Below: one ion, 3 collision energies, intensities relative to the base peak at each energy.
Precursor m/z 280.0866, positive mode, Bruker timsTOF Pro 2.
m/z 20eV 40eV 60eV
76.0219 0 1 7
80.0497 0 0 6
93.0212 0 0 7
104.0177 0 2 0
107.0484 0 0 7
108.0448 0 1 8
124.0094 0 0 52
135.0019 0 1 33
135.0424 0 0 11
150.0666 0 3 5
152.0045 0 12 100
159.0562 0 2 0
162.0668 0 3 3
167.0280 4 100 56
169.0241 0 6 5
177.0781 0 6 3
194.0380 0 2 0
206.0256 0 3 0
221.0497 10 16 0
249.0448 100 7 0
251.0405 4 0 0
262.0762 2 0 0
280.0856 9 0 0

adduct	[M+H]+
formula	C11H13N5O2S
name	2-{[4-(6-methoxypyridin-3-yl)-4H-1,2,4-triazol-3-yl]sulfanyl}-N-methylacetamide
smiles	n1(-c2ccc(OC)nc2)cnnc1SCC(=O)NC
